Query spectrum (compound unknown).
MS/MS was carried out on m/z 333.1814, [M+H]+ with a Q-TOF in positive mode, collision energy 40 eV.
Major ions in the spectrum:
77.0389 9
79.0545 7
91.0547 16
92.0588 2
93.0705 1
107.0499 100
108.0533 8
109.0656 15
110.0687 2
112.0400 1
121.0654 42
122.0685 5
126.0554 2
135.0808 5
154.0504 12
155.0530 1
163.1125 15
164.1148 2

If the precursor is [M+H]+, then M = 333.1814 - 1.0073 = 332.1741 Da.
Elemental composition C18H24N2O4 (+1.6 ppm, RDBE 8), picked from 34 formulas within 10 ppm.
Main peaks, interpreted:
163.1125 C11H15O+, loss of C7H10N2O3
121.0654 C8H9O+, loss of C10H16N2O3
109.0656 C7H9O+, loss of C11H16N2O3
107.0499 C7H7O+, loss of C11H18N2O3
91.0547 C7H7+, loss of C11H18N2O4; benzyl/tropylium
For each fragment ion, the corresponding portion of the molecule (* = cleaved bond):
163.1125 *Cc1ccccc1OCC(C)C
121.0654 *COc1ccccc1C*
91.0547 *Cc1ccccc1*
Hence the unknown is CC(C)COc1ccccc1CNC(=O)CCN1C(=O)CCC1=O, corresponding to C18H24N2O4.
